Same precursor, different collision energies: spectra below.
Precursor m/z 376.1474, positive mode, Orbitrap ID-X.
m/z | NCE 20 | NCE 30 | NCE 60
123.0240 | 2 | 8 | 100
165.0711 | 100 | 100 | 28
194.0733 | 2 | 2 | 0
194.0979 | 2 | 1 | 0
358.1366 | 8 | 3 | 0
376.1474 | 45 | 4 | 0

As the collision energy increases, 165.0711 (C10H10FO+) gives way to 123.0240 (C7H4FO+) as the dominant ion.
Q: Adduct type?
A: [M+H]+
Q: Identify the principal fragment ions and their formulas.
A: 165.0711 C10H10FO+; 123.0240 C7H4FO+
Q: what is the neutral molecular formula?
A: C21H23ClFNO2
Q: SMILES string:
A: O=C(CCCN1CCC(O)(c2ccc(Cl)cc2)CC1)c1ccc(F)cc1
Q: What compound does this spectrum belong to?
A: haloperidol
